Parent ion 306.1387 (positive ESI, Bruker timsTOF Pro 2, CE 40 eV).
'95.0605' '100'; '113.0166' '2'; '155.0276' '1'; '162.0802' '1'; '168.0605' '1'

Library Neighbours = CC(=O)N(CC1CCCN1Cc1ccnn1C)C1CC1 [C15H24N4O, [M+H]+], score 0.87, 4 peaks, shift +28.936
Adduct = [M+H]+
Neutral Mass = 305.1310
Formula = C14H19N5OS
Smiles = CC(=O)Nc1nc(CN(Cc2cnn(C)c2)C2CC2)cs1
